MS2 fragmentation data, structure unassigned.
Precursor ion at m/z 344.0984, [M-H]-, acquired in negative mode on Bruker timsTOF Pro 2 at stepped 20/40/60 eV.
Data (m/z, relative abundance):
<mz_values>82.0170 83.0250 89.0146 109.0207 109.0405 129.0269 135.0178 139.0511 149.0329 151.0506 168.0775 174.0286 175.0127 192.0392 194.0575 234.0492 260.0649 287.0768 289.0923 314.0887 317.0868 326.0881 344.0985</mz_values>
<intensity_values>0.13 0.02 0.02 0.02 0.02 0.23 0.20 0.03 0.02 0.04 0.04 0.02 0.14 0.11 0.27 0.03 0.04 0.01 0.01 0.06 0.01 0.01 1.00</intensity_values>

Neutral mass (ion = [M-H]-): 344.0984 + 1.0073 = 345.1057 Da.
Mass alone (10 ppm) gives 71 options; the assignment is C13H14F3N5O3, error +2.3 ppm, RDBE 8.
Identify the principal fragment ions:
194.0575 C8H8N3O3-, loss of C5H5F3N2
192.0392 C6H5F3N3O-, loss of C7H8N2O2
175.0127 C6H2F3N2O-, loss of C7H11N3O2
135.0178 C4H2F3N2-, loss of C9H11N3O3
129.0269 C5H3F2N2-, loss of C8H10FN3O3
Each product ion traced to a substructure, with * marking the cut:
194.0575 *C(=O)NC1COCC1Oc1cn[nH]c1
192.0392 *NC(=O)Cn1ccc(C(F)(F)F)n1
175.0127 *C(=O)Cn1ccc(C(F)(F)F)n1
135.0178 *n1ccc(C(F)(F)F)n1
The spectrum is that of N-[(3S,4S)-4-(1H-pyrazol-4-yloxy)oxolan-3-yl]-2-[3-(trifluoromethyl)-1H-pyrazol-1-yl]acetamide, C13H14F3N5O3, SMILES O=C(Cn1ccc(C(F)(F)F)n1)NC1COCC1Oc1cn[nH]c1.
